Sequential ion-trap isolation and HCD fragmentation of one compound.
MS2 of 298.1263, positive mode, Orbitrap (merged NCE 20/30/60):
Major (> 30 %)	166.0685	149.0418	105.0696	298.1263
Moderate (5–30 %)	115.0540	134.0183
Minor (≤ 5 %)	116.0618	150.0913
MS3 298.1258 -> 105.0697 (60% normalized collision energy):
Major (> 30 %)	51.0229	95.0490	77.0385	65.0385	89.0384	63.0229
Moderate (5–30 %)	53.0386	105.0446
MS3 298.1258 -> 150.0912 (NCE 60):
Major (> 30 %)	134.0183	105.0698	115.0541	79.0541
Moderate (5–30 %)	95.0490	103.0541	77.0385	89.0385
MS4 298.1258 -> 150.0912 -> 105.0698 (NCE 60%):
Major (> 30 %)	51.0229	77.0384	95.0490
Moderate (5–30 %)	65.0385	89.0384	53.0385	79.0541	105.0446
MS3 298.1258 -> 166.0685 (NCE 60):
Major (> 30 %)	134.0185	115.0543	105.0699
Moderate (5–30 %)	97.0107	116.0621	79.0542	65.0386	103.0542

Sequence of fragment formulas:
C18H20NOS+ -(C10H11NOS)-> C8H9+
C18H20NOS+ -(C9H8S)-> C9H12NO+ -(CH3NO)-> C8H9+
C18H20NOS+ -(C9H8O)-> C9H12NS+
adduct: [M+H-H2O]+
formula: C18H21NO2S
smiles: Cc1cccc(CC(=O)NCC2(O)CCCc3sccc32)c1
name: N-[(4-hydroxy-4,5,6,7-tetrahydro-1-benzothiophen-4-yl)methyl]-2-(3-methylphenyl)acetamide
